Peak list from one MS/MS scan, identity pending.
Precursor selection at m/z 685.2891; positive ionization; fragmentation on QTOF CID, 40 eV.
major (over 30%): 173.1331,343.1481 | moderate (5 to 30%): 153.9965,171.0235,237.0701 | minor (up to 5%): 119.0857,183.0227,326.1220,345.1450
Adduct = [2M+H]+
Formula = C19H22N2O2S
Smiles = Cc1cccc(C2CCCCN2C(=O)c2cc(C(N)=O)cs2)c1C
